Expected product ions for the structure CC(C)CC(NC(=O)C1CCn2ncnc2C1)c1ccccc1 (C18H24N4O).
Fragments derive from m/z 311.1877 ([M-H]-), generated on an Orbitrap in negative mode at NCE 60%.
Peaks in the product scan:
# Product m/z;RA;ion
41.9982;0.02;CNO-
67.0184;0.03;C4H3O-
68.0248;0.03;C2H2N3-
81.0327;1.00;C3H3N3-
107.0483;0.12;C5H5N3-
118.0405;0.03;C6H4N3-
120.0562;0.21;C6H6N3-
122.0718;0.38;C6H8N3-
148.0512;0.05;C7H6N3O-
184.0188;0.03;
